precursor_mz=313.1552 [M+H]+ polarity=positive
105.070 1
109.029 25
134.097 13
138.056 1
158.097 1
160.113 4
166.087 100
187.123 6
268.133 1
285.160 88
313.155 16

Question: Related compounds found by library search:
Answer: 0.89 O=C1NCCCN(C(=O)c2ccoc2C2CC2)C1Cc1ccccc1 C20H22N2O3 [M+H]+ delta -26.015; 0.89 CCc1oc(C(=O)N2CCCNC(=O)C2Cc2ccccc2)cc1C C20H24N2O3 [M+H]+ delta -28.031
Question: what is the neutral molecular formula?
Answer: C18H20N2O3
Question: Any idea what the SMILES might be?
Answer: Cc1cc(C(=O)N2CCCNC(=O)C2Cc2ccccc2)co1
Question: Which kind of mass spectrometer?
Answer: Bruker timsTOF Pro 2
Question: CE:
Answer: 20 eV
Question: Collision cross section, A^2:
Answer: 170.2
